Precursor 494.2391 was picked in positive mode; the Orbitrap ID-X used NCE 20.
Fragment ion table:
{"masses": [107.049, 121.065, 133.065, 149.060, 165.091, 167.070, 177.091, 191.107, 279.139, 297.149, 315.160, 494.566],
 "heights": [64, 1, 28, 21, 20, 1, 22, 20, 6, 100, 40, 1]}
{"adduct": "[M+NH4]+", "formula": "C25H32O9", "smiles": "O=C(CCc1ccc(O)cc1)CC(CCc1ccc(O)cc1)OC1OC(CO)C(O)C(O)C1O", "name": "1,7-bis(4-hydroxyphenyl)-5-[(2R,3R,4S,5S,6R)-3,4,5-trihydroxy-6-(hydroxymethyl)oxan-2-yl]oxyheptan-3-one"}
